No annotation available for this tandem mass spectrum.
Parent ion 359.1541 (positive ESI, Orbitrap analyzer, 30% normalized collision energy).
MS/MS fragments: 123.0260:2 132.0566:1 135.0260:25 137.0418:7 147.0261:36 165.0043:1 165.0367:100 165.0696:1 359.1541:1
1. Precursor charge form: [M+H]+
2. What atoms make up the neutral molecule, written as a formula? C18H22N4O2S
3. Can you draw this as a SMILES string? CCSc1ccccc1C(=O)N1CCC(n2cc(NC(C)=O)cn2)C1
